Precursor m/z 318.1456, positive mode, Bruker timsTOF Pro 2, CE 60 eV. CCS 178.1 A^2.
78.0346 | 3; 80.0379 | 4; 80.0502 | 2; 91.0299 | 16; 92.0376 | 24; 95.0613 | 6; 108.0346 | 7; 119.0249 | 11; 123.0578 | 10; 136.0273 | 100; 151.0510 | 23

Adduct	[M+H]+
Formula	C16H19N3O4
Smiles	COc1ncccc1NC(=O)N1CCOC(c2ccc(C)o2)C1
